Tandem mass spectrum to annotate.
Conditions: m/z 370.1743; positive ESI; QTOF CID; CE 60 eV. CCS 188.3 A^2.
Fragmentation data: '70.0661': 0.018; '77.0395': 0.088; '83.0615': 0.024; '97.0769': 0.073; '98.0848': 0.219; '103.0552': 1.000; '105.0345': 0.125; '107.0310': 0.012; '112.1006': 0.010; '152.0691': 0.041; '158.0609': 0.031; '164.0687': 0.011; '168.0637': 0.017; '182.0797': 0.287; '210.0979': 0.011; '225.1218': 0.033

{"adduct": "[M+H]+", "neutral_mass": "369.1664", "formula": "C18H22F3N3O2", "smiles": "OC(CN1CCN(Cc2nc(-c3ccccc3)co2)CC1)CC(F)(F)F"}
